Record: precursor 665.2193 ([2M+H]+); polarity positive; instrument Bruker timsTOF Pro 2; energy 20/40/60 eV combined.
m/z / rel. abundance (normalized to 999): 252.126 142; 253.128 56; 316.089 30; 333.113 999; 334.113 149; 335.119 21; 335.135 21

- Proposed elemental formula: C14H16N6O2S
- Unsaturation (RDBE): 10
